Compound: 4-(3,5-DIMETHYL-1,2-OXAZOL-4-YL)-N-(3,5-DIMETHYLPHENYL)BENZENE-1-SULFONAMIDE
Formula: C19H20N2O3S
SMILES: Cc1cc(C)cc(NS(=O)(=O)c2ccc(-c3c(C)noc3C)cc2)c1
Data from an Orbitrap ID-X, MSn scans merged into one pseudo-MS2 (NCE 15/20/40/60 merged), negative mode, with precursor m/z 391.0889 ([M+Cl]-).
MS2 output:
high: 171.069 222.129 355.111. mid: 120.082 276.126 314.085.
